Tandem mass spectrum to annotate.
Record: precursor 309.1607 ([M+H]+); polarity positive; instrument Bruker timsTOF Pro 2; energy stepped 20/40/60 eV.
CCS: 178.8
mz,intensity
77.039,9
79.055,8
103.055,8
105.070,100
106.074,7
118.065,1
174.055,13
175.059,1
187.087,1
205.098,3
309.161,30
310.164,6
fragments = 174.055 C10H8NO2+; 105.070 C8H9+; 103.055 C8H7+; 79.055 C6H7+; 77.039 C6H5+
formula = C19H20N2O2
groups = amide; lactam; benzene ring
smiles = Cc1ccc(CN(C)C(=O)c2ccc3c(c2)CCC(=O)N3)cc1
